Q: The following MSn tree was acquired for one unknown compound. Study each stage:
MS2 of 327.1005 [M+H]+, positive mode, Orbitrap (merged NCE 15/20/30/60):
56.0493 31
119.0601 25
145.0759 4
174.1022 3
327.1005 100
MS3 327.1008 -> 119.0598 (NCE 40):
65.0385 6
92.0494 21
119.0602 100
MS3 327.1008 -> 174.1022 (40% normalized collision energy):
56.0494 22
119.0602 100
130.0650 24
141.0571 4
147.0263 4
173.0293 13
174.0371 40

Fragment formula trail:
C17H16ClN4O+ -(C10H9ClN2O)-> C7H7N2+
C17H16ClN4O+ -(C7H4ClNO)-> C10H12N3+
{"formula": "C17H15ClN4O", "smiles": "O=C(Nc1cccc(Cl)c1)N1CC(n2cnc3ccccc32)C1"}
